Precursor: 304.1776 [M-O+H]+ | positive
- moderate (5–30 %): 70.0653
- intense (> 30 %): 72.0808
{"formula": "C15H21N5O3", "smiles": "Cc1ocnc1C(=O)NCC1OCCN(C)C1c1cncn1C", "instrument": "Bruker timsTOF Pro 2", "collision_energy": "40 eV", "ccs": "173.9"}
